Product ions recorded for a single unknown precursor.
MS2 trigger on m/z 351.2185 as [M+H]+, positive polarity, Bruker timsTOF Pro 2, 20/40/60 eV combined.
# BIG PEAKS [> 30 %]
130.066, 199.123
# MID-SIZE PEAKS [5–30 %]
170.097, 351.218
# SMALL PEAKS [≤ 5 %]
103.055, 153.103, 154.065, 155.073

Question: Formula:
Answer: C21H26N4O
Question: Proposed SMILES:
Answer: CN(C)Cc1cc(OC2CCN(Cc3cccc4[nH]ccc34)C2)ccn1
Question: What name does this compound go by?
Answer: {[4-({1-[(1H-indol-4-yl)methyl]pyrrolidin-3-yl}oxy)pyridin-2-yl]methyl}dimethylamine
